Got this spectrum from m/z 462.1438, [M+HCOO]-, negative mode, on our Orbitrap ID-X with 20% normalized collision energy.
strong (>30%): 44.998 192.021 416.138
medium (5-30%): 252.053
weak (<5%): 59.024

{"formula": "C21H24ClN3O4", "smiles": "COc1ccc(CCNC(=O)NC2CC(=O)N(c3ccc(Cl)cc3)C2)cc1OC"}
